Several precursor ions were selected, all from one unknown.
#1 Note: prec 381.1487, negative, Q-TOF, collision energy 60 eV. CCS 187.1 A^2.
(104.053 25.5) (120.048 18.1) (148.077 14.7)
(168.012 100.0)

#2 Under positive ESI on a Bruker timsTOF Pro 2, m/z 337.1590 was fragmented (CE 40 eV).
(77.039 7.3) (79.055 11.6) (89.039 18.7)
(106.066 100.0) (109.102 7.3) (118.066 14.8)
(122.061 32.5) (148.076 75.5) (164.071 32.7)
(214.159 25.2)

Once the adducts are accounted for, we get 336.1505 from 381.1487 as [M+HCOO]-, 336.1517 from 337.1590 as [M+H]+.
Formula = C17H24N2O3S
Fragments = from the [M+HCOO]- precursor, 168.012 C7H6NO2S-; 148.077 C9H10NO-; 120.048 C4H10NOS-; 104.053 C4H10NS-
Smiles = CC(=O)NCc1ccc(S(=O)(=O)N2CC3(CCCCC3)C2)cc1
Name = N-[(4-{2-azaspiro[3.5]nonane-2-sulfonyl}phenyl)methyl]acetamide
